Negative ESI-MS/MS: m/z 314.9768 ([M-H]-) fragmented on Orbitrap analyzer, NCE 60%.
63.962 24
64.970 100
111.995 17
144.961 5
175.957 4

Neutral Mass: 315.9840
Formula: C12H10Cl2N2O2S
Groups: sulfonamide, benzene ring, pyridine, aryl chloride
Smiles: O=S(=O)(NCc1ccncc1)c1cc(Cl)ccc1Cl
